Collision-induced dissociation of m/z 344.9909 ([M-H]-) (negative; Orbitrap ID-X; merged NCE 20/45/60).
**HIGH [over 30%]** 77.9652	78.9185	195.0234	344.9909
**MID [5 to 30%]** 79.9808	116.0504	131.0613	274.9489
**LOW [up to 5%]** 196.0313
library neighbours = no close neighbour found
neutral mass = 345.9987
formula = C12H15BrN2O3S
precursor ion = C12H14BrN2O3S-
smiles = CC(C)C(=O)N1CCc2cc(Br)c(S(N)(=O)=O)cc21
